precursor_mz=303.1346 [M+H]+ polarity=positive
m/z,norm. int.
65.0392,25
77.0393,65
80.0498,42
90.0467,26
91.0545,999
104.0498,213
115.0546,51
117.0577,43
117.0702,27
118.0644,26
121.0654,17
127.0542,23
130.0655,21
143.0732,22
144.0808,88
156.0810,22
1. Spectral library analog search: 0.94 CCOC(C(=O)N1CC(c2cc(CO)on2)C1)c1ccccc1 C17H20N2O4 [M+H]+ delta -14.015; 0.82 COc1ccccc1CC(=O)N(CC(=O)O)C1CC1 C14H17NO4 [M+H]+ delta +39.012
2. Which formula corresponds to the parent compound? C16H18N2O4
3. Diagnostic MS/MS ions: 91.0545 = benzyl/tropylium, 77.0393 = phenyl
4. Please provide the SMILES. COC(C(=O)N1CC(c2cc(CO)on2)C1)c1ccccc1
5. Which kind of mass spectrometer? Bruker timsTOF Pro 2
6. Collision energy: 60 eV
7. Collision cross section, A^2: 249.9
